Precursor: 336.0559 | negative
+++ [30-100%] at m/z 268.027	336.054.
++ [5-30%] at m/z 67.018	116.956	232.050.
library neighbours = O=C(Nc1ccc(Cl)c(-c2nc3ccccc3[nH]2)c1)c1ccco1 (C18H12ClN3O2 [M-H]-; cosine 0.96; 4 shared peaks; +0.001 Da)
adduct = [M-H]-
formula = C16H11N5O2S
smiles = Cc1cc(-c2nn3c(-c4oc5ccccc5c4C)nnc3s2)no1
instrument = Orbitrap ID-X
collision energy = merged NCE 20/45/60
